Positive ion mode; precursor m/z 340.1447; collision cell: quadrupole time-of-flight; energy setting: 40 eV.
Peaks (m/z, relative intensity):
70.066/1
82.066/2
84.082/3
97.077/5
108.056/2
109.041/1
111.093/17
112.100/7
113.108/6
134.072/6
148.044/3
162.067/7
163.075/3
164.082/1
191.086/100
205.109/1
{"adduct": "[M+H]+", "neutral_mass": "339.1365", "fragments": "191.086 C7H15N2O2S+; 112.100 C6H12N2+; 111.093 C6H11N2+", "formula": "C14H21N5O3S", "rdbe": "7", "smiles": "CC1CN(Cc2cc(-c3cnn(C)c3)no2)CCN1S(C)(=O)=O"}
